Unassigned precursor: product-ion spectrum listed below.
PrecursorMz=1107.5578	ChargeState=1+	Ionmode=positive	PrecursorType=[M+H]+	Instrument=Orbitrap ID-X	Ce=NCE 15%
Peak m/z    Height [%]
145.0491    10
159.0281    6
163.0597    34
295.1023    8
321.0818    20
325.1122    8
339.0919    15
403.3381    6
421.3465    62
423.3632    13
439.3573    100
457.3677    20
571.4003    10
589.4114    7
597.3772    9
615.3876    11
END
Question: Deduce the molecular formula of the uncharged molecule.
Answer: C53H86O24
Question: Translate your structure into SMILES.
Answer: CC1(C)CC2C3=CCC4C5(C)CCC(OC6OC(C(=O)O)C(O)C(O)C6OC6OC(CO)C(O)C(O)C6O)C(C)(CO)C5CCC4(C)C3(C)CCC2(C)C(OC2OCC(O)C(OC3OC(CO)C(O)C(O)C3O)C2O)C1O
